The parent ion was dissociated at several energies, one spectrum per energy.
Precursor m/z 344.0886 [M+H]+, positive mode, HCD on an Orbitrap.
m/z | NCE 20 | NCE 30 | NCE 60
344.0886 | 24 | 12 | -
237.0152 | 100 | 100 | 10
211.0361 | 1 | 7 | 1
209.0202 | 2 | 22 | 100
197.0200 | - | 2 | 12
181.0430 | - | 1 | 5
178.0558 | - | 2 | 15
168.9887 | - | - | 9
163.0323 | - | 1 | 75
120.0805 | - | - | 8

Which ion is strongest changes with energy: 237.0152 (C10H9N2OS2+) at the low end, 209.0202 (C9H9N2S2+) at the high end.
{"fragments": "237.0152 C10H9N2OS2+, 209.0202 C9H9N2S2+, 197.0200 C8H9N2S2+, 163.0323 C8H7N2S+", "formula": "C17H17N3OS2", "smiles": "Cc1ccccc1NC(=O)CSc1ncnc2sc(C)c(C)c12"}
